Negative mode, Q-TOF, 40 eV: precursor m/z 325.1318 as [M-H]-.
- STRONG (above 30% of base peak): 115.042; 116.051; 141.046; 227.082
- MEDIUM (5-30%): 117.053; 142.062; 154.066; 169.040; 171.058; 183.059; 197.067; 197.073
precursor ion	C17H17N4O3-
fragments	227.082 C13H11N2O2-; 116.051 C8H6N-; 115.042 C5H7O3-
formula	C17H18N4O3
rdbe	11
groups	amide; benzene ring; indole; pyrazole
smiles	Cn1cc(OC2COCC2NC(=O)c2ccc3[nH]ccc3c2)cn1
